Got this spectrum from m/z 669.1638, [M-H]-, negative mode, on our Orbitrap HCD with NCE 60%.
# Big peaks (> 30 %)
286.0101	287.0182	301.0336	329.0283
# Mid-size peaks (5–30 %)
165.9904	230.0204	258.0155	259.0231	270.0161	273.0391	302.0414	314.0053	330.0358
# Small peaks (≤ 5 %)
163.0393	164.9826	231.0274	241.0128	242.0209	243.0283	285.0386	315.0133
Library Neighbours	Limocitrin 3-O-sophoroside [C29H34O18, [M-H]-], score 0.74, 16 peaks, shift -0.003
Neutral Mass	670.1745
Formula	C29H34O18
Rdbe	13
Class	Flavonoids / Flavonoid glycosides
Np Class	Shikimates and Phenylpropanoids > Flavonoids > Flavonols
Groups	phenol, alcohol, methoxy, glycoside, benzene ring
Smiles	COc1cc(-c2oc3cc(O)c(OC)c(O)c3c(=O)c2OC2OC(COC3OC(CO)C(O)C(O)C3O)C(O)C(O)C2O)ccc1O
Name	Spinacetin 3-gentiobioside
